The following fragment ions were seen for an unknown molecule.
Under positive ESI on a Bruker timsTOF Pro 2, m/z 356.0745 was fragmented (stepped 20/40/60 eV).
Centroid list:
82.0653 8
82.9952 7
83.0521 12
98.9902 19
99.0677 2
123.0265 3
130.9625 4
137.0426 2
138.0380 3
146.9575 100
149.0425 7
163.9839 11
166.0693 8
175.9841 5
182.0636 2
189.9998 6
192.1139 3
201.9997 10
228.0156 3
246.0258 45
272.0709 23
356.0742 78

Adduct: [M+H]+
Neutral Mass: 355.0660
Precursor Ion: C14H18N3O4S2+
Fragments: 272.0709 C10H14N3O4S+; 246.0258 C9H12NO3S2+; 201.9997 C7H8NO2S2+; 189.9998 C6H8NO2S2+; 163.9839 C4H6NO2S2+; 146.9575 C4H3O2S2+; 82.9952 C4H3S+; 82.0653 C5H8N+
Formula: C14H17N3O4S2
Rdbe: 8
Groups: sulfonamide; thiophene
Smiles: O=S(=O)(NCC1CCC(c2nc(C3CC3)no2)O1)c1cccs1
